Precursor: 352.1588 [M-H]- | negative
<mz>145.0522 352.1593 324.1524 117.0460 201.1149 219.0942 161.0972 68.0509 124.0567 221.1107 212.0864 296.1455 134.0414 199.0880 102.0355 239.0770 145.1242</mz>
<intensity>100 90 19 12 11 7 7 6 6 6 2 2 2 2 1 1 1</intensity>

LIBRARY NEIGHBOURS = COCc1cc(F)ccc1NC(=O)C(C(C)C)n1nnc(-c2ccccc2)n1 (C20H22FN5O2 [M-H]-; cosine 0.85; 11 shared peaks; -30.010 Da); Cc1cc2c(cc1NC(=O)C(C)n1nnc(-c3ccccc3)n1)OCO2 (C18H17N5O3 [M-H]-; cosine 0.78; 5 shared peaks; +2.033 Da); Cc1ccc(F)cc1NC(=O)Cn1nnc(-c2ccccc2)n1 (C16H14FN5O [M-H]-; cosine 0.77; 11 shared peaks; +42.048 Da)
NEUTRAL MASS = 353.1652
CANDIDATE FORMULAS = C19H20FN5O (+2.5 ppm), C11H21F6N5O (+3.0 ppm), C22H19N5 (+5.8 ppm); 44 CHNOPSFCl formulas within 10 ppm
FORMULA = C19H20FN5O
FRAGMENTS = 201.1149 C11H13N4-, 145.0522 C7H5N4-, 68.0509 C4H6N-
GROUPS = amide; benzene ring; aryl fluoride
SMILES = Cc1ccc(F)cc1NC(=O)C(C(C)C)n1nnc(-c2ccccc2)n1
NAME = N-(5-fluoro-2-methylphenyl)-3-methyl-2-(5-phenyl-2H-1,2,3,4-tetrazol-2-yl)butanamide
INSTRUMENT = Bruker timsTOF Pro 2
COLLISION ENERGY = 20 eV
CCS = 188.8
